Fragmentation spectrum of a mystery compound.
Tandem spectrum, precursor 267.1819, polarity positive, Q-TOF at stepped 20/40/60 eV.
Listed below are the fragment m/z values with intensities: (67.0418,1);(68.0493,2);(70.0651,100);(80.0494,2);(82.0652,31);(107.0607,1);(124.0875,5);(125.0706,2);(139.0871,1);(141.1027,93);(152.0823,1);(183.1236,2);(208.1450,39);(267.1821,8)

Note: [M+H]+ assumed; M = 267.1819 - 1.0073 = 266.1746 Da.
6 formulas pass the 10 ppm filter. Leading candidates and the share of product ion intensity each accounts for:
C13H22N4O2 +1.3 ppm, 100%
C10H23FN4O3 -3.0 ppm, 51%
C8H23ClN8 +4.5 ppm, 50%
C11H27N2O3P -4.9 ppm, 53%
C12H27ClN2O2 -5.6 ppm, 14%
Selected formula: C13H22N4O2 (error +1.3 ppm, RDBE 5).
Here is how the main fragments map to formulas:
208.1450 C11H18N3O+, loss of C2H5NO
141.1027 C7H13N2O+, loss of C6H10N2O
124.0875 C6H10N3+, loss of C7H13NO2
82.0652 C5H8N+, loss of C8H15N3O2
70.0651 C4H8N+, loss of C9H15N3O2; pyrrolinium (proline/pyrrolidine immonium)
Candidate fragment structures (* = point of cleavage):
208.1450 *C1CCCN1Cc1noc(CCCC)n1
141.1027 *CN1CCCC1C(=O)NC
82.0652 *CN1CCCC1*
70.0651 *C1CCCN1*
Record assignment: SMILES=CCCCc1nc(CN2CCCC2C(=O)NC)no1; formula=C13H22N4O2
